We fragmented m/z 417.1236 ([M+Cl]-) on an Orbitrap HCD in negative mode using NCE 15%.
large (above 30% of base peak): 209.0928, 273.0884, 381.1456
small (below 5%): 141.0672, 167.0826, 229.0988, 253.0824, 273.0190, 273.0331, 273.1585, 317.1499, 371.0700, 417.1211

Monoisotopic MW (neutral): 382.1540
Neutral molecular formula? C18H23FN2O6
Product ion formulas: 381.1456 C18H22FN2O6-; 273.0884 C14H13N2O4-; 253.0824 C11H13N2O5-; 209.0928 C10H13N2O3-; 141.0672 C6H9N2O2-
Suggested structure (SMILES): C(C(=O)O)C(NC(=O)C(NC(=O)OCc1ccccc1)C(C)C)C(=O)CF
